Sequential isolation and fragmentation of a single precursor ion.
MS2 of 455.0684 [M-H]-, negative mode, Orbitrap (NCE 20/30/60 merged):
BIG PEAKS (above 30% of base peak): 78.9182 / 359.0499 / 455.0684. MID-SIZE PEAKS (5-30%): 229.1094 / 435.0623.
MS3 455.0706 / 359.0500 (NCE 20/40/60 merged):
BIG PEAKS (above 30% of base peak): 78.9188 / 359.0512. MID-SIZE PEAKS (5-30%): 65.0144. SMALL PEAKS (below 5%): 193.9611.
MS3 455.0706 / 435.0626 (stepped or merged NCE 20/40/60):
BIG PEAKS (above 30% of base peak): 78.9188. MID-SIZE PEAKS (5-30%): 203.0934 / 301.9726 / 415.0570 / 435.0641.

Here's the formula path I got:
C19H19BrF3N4O-, minus C3H3F3 gives C16H16BrN4O-
C19H19BrF3N4O-, minus FH gives C19H18BrF2N4O-
Question: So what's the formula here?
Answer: C19H20BrF3N4O
Question: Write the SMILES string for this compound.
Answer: O=C(c1cc2n(n1)C(C(F)(F)F)CC(c1ccc(Br)cc1)N2)N1CCCCC1
